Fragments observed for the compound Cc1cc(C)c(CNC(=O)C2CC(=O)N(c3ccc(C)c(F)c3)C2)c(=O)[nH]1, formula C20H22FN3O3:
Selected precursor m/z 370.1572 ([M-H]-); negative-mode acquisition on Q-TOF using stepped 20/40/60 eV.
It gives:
≤ 5 %: 70.030 [C3H4NO-] / 110.025 [C5H4NO2-] / 124.056 [C7H7FN-]
5–30 %: 122.061 [C7H8NO-] / 370.159 [C20H21FN3O3-]
> 30 %: 98.025 [C4H4NO2-] / 235.089 [C12H12FN2O2-]
Ion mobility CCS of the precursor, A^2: 194.1
